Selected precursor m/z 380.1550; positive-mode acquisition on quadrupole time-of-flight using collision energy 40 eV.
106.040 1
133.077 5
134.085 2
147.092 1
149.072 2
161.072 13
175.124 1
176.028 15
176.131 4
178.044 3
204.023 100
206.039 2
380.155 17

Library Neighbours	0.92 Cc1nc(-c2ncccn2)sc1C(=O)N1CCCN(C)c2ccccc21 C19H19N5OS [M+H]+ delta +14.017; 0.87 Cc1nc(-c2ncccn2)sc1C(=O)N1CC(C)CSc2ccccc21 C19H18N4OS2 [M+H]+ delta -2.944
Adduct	[M+H]+
Neutral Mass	379.1467
Candidate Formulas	C15H25NO10 (-0.3 ppm), C20H21N5OS (+2.7 ppm), C10H25ClF2N7O2P (+3.5 ppm), C9H27ClFN9S2 (-6.9 ppm), C11H20F2N9O2P (+8.3 ppm); 94 CHNOPSFCl formulas within 10 ppm
Formula	C20H21N5OS
Fragments	204.023 C9H6N3OS+; 176.131 C11H16N2+; 176.028 C8H6N3S+; 161.072 C9H9N2O+; 133.077 C8H9N2+
Smiles	c1cnc(-c2nc(C)c(C(=O)N3CC(C)CN(C)c4ccccc43)s2)nc1
